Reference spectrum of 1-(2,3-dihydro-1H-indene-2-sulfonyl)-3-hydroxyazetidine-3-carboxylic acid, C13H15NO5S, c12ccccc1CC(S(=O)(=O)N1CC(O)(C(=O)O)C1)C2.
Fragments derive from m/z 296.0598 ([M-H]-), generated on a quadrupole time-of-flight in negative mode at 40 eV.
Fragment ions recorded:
moz = 63.9622 | i = 100 | ann = O2S-
moz = 64.9708 | i = 59 | ann = HO2S-
moz = 79.9810 | i = 16 | ann = H2NO2S-
moz = 87.0099 | i = 3 | ann = C3H3O3-
moz = 88.0399 | i = 9 | ann = C3H6NO2-
moz = 93.9967 | i = 12 | ann = CH4NO2S-
moz = 98.0254 | i = 3 | ann = C4H4NO2-
moz = 98.0273 | i = 5
moz = 114.0193 | i = 12 | ann = C4H4NO3-
moz = 115.0552 | i = 48 | ann = C9H7-
moz = 181.0318 | i = 17 | ann = C9H9O2S-
moz = 181.0374 | i = 5
moz = 181.0427 | i = 4 | ann = C5H11NO4S-
moz = 196.0770 | i = 2
Ion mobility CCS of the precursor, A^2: 164.5
